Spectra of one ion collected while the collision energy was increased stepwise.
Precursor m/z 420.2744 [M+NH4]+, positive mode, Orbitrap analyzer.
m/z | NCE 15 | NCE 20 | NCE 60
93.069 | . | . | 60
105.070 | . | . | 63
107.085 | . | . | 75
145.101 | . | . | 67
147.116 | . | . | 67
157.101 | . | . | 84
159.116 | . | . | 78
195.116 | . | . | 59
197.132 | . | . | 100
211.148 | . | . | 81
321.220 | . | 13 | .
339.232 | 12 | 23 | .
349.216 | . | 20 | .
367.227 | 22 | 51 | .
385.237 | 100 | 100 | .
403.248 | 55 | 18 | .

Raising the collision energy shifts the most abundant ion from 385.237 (C24H33O4+) to 197.132 (C15H17+).
Top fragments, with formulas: 403.248 C24H35O5+, 385.237 C24H33O4+, 367.227 C24H31O3+, 339.232 C23H31O2+, 211.148 C16H19+, 197.132 C15H17+, 159.116 C12H15+, 157.101 C12H13+
Elemental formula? C24H34O5
Molecular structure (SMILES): CC(CCC(=O)O)C1CCC2C3C(=O)CC4CC(=O)CCC4(C)C3CC(=O)C12C
Structure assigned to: dehydrocholic acid
